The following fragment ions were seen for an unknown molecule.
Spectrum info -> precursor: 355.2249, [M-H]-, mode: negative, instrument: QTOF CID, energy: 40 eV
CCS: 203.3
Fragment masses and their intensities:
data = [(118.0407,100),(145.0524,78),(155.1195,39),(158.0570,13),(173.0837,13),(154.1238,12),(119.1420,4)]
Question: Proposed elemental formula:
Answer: C19H28N6O
Question: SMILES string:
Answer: CN1CCCC1CCC(=O)NC1CC(Nc2cnc(C#N)cn2)C1(C)C
